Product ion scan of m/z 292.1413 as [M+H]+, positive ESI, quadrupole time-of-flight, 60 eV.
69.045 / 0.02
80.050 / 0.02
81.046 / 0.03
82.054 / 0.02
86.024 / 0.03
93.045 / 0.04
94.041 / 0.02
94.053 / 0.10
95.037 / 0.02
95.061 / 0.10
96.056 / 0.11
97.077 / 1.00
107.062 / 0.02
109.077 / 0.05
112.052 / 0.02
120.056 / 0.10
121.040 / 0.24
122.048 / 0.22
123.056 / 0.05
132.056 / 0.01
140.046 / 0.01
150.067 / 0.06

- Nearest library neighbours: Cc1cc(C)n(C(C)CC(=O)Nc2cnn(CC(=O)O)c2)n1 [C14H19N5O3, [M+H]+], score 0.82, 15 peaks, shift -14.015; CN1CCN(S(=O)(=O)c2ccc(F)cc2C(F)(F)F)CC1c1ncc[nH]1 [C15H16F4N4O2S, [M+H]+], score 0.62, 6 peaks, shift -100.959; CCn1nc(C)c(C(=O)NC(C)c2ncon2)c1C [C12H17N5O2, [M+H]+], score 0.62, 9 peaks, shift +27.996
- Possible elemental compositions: C10H18FN5O4 (-0.9 ppm), C13H17N5O3 (+3.0 ppm), C8H18ClN9O (+6.0 ppm), C13H17F4N3 (-6.3 ppm); 18 CHNOPSFCl formulas within 10 ppm
- Provide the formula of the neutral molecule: C13H17N5O3
- Product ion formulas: 121.040 C6H5N2O+, 97.077 C5H9N2+, 96.056 C4H6N3+
- List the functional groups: carboxylic acid, amide, pyrazole
- What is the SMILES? Cc1cc(C)n(CCC(=O)Nc2cnn(CC(=O)O)c2)n1
- Chemical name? 2-{4-[3-(3,5-dimethyl-1H-pyrazol-1-yl)propanamido]-1H-pyrazol-1-yl}acetic acid
